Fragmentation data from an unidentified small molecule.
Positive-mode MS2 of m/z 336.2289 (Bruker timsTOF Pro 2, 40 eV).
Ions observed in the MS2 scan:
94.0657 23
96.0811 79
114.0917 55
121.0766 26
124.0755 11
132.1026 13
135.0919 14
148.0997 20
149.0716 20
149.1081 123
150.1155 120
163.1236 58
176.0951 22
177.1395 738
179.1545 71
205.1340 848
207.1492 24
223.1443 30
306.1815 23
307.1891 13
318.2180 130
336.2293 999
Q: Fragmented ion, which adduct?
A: [M+H]+
Q: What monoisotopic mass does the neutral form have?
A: 335.2209
Q: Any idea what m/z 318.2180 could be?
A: C18H28N3O2+
Q: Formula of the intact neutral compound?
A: C18H29N3O3
Q: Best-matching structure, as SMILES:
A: CCC(C)c1nc(C)c(CC(=O)N2CCC(O)(CO)CC2)c(C)n1
